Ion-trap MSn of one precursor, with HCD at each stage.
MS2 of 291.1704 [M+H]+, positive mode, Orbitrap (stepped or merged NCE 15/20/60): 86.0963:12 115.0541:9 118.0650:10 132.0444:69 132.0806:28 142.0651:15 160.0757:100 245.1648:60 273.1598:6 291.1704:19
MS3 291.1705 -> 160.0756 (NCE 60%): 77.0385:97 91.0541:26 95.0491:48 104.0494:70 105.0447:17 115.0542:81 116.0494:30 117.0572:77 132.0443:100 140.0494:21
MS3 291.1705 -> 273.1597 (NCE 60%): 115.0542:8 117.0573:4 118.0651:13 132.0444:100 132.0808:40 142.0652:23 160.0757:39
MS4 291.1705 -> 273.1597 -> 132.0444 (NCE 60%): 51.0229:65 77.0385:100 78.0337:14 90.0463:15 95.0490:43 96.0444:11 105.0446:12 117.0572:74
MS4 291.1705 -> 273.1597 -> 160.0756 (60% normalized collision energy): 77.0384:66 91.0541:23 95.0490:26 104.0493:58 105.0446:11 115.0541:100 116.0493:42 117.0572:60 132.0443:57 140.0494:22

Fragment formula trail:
C16H23N2O3+ -(C6H13NO2)-> C10H10NO+
C16H23N2O3+ -(H2O)-> C16H21N2O2+ -(C8H15NO)-> C8H6NO+
C16H23N2O3+ -(H2O)-> C16H21N2O2+ -(C6H11NO)-> C10H10NO+
Molecular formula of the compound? C16H22N2O3
Please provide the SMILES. CCC(C)C(NC(=O)N1CCCc2ccccc21)C(=O)O
